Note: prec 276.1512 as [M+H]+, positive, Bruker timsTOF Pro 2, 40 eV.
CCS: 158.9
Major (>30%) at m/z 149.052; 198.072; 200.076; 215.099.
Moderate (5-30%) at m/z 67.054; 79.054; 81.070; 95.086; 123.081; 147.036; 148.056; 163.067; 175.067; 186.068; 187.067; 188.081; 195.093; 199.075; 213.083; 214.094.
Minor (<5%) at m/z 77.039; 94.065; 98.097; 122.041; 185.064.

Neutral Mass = 275.1434
Precursor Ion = C15H19FN3O+
Formula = C15H18FN3O
Groups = amide; aniline nitrogen; nitrile; benzene ring; aryl fluoride
Smiles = N#Cc1c(F)cccc1N1CCCC(CC(N)=O)CC1
